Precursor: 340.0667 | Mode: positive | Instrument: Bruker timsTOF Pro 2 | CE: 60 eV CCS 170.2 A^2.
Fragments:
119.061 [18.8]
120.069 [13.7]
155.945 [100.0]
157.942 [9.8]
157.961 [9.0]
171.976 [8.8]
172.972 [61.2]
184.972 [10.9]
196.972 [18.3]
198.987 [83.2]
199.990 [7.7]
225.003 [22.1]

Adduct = [M+H]+
Formula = C14H18BrN3O2
Fragments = 225.003 C9H10BrN2+, 198.987 C7H8BrN2+, 196.972 C7H6BrN2+, 184.972 C6H6BrN2+, 172.972 C5H6BrN2+, 155.945 C5H3BrN+, 120.069 C7H8N2+, 119.061 C7H7N2+
Smiles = O=C(O)C(C1CC1)N1CCN(c2ccc(Br)cn2)CC1
